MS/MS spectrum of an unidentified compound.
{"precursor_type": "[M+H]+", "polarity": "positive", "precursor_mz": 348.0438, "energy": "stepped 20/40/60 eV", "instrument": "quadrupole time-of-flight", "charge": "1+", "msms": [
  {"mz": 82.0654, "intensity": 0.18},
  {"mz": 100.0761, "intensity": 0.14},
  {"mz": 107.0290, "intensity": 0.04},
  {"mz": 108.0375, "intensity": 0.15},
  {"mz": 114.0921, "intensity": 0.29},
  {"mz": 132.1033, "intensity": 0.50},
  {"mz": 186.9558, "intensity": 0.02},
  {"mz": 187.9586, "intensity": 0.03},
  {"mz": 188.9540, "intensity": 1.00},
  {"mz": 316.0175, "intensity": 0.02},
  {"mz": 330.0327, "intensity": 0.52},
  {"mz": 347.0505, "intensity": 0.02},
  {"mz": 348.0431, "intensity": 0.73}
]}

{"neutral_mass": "347.0382", "precursor_ion": "C14H15BrN5O+", "fragments": "100.0761 C5H10NO+, 82.0654 C5H8N+", "formula": "C14H14BrN5O", "rdbe": "10", "groups": "amide; pyrazole; aryl bromide; alkyne", "smiles": "c1(-n2cc(Br)cn2)ccc(C(=O)NC(C)(C#C)CC)nn1"}
